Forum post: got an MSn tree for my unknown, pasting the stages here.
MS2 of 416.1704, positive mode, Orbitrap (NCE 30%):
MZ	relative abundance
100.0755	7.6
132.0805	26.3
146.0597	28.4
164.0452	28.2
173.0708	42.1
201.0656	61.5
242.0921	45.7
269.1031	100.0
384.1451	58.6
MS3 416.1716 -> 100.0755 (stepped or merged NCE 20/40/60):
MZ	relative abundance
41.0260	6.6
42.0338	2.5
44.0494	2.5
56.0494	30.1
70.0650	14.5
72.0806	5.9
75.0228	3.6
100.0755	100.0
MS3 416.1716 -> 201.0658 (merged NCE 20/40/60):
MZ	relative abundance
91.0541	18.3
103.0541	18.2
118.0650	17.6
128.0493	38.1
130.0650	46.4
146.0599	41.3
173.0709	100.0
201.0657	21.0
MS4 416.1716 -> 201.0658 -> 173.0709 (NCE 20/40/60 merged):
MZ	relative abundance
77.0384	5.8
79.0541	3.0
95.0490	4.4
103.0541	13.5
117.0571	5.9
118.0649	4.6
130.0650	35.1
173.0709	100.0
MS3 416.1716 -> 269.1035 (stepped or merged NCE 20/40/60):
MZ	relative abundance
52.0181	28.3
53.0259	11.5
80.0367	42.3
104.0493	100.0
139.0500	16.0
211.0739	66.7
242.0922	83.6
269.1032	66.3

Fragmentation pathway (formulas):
C23H22N5O3+ -(C9H9NO)-> C14H13N4O2+
{"adduct": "[M+H]+", "formula": "C23H21N5O3", "smiles": "COCc1cc2nn(CC(=O)N3CCc4ccccc43)c(=O)n2c(-c2ccccc2)n1"}
